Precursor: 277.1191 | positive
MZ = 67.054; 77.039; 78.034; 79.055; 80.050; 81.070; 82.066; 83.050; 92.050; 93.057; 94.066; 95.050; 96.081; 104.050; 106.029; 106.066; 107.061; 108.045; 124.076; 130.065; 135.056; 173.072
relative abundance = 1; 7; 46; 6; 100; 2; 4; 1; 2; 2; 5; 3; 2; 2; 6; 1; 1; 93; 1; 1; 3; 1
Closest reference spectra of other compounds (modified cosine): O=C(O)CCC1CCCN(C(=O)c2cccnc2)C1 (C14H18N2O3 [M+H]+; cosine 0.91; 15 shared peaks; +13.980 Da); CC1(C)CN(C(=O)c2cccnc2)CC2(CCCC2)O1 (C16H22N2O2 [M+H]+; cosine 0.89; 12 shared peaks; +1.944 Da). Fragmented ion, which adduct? [M+H]+. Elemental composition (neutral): C14H16N2O4. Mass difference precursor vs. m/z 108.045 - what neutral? C8H11NO3. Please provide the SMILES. c1ncccc1C(=O)N1CC2COCCC2(C(=O)O)C1. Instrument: Bruker timsTOF Pro 2. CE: 60 eV. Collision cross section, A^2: 168.2.
